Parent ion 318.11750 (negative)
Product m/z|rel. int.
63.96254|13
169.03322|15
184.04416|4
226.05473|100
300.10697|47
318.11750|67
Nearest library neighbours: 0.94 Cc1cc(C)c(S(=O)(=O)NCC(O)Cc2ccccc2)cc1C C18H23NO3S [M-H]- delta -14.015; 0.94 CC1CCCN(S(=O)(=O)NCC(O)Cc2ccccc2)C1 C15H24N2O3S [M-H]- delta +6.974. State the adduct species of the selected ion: [M-H]-. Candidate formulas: C7H17ClF3N9 (+0.1 ppm), C11H20F3NO6 (+1.6 ppm), C17H21NO3S (+1.8 ppm); 18 CHNOPSFCl formulas within 5 ppm. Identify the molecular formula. C17H21NO3S. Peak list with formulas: 300.10697 C17H18NO2S-; 226.05473 C10H12NO3S-; 184.04416 C8H10NO2S-; 169.03322 C8H9O2S-; 63.96254 O2S-. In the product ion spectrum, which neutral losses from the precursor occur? H2O (water) to 300.10697; C7H8 (toluene) to 226.05473. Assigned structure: Cc1cccc(CS(=O)(=O)NCC(O)Cc2ccccc2)c1. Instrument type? Orbitrap ID-X. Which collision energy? 20% (normalized).
